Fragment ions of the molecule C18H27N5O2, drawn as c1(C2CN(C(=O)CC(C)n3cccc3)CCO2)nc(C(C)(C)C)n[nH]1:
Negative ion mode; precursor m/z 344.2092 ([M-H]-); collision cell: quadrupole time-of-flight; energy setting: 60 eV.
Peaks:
mass/charge	66.0358	85.0300	122.0734	123.0807	134.0701	135.0831	137.0963	138.1037	150.1034	163.0991	164.1074	179.1307	191.1304	209.1407
Height	25	2	19	13	3	2	71	62	66	100	85	87	12	75
ann	C4H4N-	C4H5O2-	C6H8N3-	-	-	-	-	C7H12N3-	C8H12N3-	C8H11N4-	C10H14NO-	C9H15N4-	C10H15N4-	C10H17N4O-
Collision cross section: 185.3
